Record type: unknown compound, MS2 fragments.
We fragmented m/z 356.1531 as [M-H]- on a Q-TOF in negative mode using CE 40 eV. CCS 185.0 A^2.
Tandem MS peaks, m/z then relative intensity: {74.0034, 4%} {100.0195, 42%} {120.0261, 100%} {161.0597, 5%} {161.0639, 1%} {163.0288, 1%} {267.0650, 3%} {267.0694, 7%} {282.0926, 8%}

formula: C18H20FN5O2
smiles: c1c(C(=O)NCC2OCCN(C)C2c2cncn2C)ccc(F)c1C#N
